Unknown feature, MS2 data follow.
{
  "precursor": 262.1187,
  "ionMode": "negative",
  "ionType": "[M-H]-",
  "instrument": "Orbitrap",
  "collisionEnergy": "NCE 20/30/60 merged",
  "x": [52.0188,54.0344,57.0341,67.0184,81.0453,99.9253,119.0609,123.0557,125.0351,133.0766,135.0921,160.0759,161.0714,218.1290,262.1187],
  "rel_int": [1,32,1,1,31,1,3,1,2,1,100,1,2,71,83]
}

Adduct [M-H]- -> M = 262.1187 + 1.0073 = 263.1260 Da
With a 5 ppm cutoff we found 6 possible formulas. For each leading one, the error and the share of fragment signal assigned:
C7H18N7O2P +0.1 ppm, 71%
C8H18ClN7O -0.6 ppm, 68%
C11H19F2N3S -3.0 ppm, 68%
C13H17N3O3 -3.9 ppm, 100%
Top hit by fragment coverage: C13H17N3O3 [-3.9 ppm, RDBE 7]
Here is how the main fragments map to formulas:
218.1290 C12H16N3O-, loss of carbon dioxide (CO2)
135.0921 C8H11N2-, loss of C5H5NO3
81.0453 C4H5N2-, loss of C9H11NO3
54.0344 C3H4N-, loss of C10H12N2O3
Possible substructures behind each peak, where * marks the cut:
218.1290 *C1CCC(=O)N(C2CC2)C1c1ccnn1C
81.0453 *c1ccnn1C
54.0344 *N(*)C1CC1
The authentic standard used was 1-cyclopropyl-2-(1-methyl-1H-pyrazol-5-yl)-6-oxopiperidine-3-carboxylic acid, C13H17N3O3, SMILES Cn1nccc1C1C(C(=O)O)CCC(=O)N1C1CC1.
